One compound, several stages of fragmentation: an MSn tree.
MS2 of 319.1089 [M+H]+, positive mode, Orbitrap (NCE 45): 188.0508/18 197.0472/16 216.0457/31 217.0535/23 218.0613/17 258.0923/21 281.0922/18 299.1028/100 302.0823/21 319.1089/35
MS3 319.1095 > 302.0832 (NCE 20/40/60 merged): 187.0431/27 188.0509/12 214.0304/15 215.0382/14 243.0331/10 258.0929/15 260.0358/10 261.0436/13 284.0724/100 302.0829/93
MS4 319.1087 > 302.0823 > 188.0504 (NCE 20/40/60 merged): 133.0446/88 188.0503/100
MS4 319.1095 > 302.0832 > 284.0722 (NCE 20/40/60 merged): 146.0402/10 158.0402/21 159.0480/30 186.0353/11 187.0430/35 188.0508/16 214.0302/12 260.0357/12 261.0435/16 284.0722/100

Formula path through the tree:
C16H16FN2O4+ -(H3N)-> C16H13FNO4+ -(C5H6O3)-> C11H7FNO+
C16H16FN2O4+ -(H3N)-> C16H13FNO4+ -(H2O)-> C16H11FNO3+
From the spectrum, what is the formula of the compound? C16H15FN2O4
What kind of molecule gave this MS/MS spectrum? Quinolines and derivatives / Quinoline carboxylic acids
Write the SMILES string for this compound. CC1COc2c(C3(N)CC3)c(F)cc3c(=O)c(C(=O)O)cn1c23
Library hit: Pazufloxacin
